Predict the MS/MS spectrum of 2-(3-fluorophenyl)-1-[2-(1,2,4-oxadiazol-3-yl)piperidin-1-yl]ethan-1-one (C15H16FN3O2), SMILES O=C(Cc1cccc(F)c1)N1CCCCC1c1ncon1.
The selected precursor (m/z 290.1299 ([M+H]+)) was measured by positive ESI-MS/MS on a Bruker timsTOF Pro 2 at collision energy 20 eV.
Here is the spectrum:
(154.0984;100)
(84.0815;60) "C5H10N+"
(220.1141;25) "C13H15FNO+"
(290.1306;23) "C15H17FN3O2+"
(109.0456;21) "C7H6F+"
(126.1032;3) "C6H12N3+"
